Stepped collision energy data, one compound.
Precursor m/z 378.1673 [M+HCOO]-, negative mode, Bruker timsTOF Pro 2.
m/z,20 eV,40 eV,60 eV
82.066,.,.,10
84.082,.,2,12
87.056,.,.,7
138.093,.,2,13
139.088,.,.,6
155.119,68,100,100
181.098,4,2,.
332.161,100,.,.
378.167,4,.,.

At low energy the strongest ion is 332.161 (C17H22N3O4-), but at high energy 155.119 (C8H15N2O-) outgrows it.
Question: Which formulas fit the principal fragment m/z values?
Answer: 332.161 C17H22N3O4-; 155.119 C8H15N2O-; 138.093 C8H12NO-; 84.082 C5H10N-
Question: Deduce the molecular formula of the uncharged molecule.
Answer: C17H23N3O4
Question: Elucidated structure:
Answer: O=C(NCc1ccc2c(c1)OCO2)NC(C)C(=O)NC1CCCC1
